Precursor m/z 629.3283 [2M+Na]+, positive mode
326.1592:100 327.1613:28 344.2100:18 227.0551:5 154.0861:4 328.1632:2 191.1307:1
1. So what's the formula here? C15H21N5O2
2. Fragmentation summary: 326.1592 C15H21N5NaO2+; 227.0551 C9H8N4NaO2+
3. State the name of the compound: N-cyclobutyl-N-ethyl-3-{1-methyl-4-oxo-1H,4H,5H-pyrazolo[3,4-d]pyrimidin-6-yl}propanamide
4. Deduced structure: CCN(C(=O)CCc1nc2c(cnn2C)c(=O)[nH]1)C1CCC1
5. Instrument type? Bruker timsTOF Pro 2
6. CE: 40 eV
7. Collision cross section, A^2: 248.7
